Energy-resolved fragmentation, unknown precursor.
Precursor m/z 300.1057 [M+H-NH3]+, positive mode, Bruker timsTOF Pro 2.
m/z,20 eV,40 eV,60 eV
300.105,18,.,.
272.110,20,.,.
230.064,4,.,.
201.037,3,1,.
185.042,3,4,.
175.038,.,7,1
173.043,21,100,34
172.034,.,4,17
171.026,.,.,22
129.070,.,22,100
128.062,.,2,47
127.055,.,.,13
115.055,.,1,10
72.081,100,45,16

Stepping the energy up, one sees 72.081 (C4H10N+) lose its lead to 129.070 (C10H9+).
1. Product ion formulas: 272.110 C16H18NOS+; 173.043 C11H9S+; 172.034 C11H8S+; 171.026 C11H7S+; 129.070 C10H9+; 128.062 C10H8+; 127.055 C10H7+; 72.081 C4H10N+
2. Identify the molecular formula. C17H20N2O2S
3. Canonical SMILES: CC(C)N(CC(N)=O)C(=O)CSc1ccc2ccccc2c1
